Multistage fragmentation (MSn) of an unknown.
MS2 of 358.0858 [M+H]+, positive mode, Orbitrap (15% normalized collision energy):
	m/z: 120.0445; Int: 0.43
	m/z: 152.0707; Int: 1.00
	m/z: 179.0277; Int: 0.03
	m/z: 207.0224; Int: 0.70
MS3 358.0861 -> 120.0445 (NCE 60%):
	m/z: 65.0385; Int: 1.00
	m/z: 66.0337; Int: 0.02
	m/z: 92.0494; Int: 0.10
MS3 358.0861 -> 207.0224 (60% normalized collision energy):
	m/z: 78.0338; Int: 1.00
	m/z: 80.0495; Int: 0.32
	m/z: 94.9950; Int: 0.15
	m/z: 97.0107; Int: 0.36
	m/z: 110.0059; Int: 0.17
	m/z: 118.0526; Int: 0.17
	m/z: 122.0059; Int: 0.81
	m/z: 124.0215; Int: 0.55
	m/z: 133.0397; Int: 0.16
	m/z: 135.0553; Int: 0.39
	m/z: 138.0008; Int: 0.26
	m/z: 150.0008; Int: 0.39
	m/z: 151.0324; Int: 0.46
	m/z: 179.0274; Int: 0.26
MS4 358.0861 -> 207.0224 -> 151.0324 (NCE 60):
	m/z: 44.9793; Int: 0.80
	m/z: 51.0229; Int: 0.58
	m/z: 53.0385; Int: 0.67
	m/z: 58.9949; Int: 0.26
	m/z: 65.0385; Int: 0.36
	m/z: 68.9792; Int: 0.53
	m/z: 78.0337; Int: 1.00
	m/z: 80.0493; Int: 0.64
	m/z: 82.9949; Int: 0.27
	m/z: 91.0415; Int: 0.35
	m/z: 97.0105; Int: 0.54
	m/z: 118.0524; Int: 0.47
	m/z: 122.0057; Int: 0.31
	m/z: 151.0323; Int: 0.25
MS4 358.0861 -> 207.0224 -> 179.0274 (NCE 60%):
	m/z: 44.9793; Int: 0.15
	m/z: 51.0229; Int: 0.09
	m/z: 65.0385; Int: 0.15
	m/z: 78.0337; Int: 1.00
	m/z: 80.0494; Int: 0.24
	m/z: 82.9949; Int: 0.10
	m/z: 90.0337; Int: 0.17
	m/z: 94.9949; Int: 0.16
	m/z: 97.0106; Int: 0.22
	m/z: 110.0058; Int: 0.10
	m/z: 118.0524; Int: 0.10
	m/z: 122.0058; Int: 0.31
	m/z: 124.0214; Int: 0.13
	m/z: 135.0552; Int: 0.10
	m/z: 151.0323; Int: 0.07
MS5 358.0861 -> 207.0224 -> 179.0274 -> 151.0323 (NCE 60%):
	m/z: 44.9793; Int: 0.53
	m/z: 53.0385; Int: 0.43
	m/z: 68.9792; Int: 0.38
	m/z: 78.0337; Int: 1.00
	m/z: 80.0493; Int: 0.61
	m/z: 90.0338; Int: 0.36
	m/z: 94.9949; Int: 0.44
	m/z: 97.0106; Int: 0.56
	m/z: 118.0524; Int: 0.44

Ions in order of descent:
C17H16N3O4S+ -(C10H10N2O3S)-> C7H6NO+
C17H16N3O4S+ -(C8H9NO2)-> C9H7N2O2S+ -(C2O2)-> C7H7N2S+
C17H16N3O4S+ -(C8H9NO2)-> C9H7N2O2S+ -(CO)-> C8H7N2OS+ -(CO)-> C7H7N2S+
{"formula": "C17H15N3O4S", "smiles": "COC(=O)c1ccccc1NC(=O)CSc1[nH]c(=O)cc(C)c1C#N"}
